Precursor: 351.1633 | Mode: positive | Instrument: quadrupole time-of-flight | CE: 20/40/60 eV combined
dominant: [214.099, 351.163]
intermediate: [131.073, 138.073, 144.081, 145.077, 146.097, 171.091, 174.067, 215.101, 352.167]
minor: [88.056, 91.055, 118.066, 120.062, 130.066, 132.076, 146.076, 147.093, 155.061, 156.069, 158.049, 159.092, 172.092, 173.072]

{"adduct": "[M+H]+", "neutral_mass": "350.1554", "candidate_formulas": "C12H18N10O3 (-0.9 ppm), C17H20F2N4O2 (+1.7 ppm), C15H26O9 (-4.7 ppm), C10H25F2N4O5P (+8.5 ppm), C16H22N4O5 (-8.6 ppm); 62 CHNOPSFCl formulas within 10 ppm", "formula": "C17H20F2N4O2", "fragments": "171.091 C11H11N2+; 145.077 C6H10FN2O+; 138.073 C5H10F2NO+; 130.066 C6H9FNO+; 118.066 C5H9FNO+", "smiles": "Cc1ccc(-n2nc(NC(=O)N3CCOCC(F)(F)C3)cc2C)cc1"}
